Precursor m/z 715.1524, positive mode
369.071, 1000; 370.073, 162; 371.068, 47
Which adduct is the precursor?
[2M+Na]+
Give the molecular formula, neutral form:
C17H18N2O2S2
Instrument:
Bruker timsTOF Pro 2
Energy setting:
20 eV
Collision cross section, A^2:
257.3
